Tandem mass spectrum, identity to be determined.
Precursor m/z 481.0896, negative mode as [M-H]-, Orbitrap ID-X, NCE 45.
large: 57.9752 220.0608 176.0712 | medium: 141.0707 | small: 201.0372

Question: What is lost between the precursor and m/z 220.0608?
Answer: C13H11NOS2
Question: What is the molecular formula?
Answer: C24H22N2O5S2
Question: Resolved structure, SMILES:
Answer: CC(=Cc1ccccc1)C=C1SC(=S)N(CCCC(=O)Nc2ccc(C(=O)O)c(O)c2)C1=O
